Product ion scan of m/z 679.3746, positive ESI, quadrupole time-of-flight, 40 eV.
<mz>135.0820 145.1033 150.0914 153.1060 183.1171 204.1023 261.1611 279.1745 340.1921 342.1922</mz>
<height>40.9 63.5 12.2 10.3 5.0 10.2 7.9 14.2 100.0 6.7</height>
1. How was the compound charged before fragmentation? [2M+H]+
2. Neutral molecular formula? C21H25NO3
3. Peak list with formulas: 340.1921 C21H26NO3+; 145.1033 C11H13+; 135.0820 C9H11O+
4. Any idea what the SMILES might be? O=C(NCc1ccc(CCO)cc1)C1CCCOC1c1ccccc1
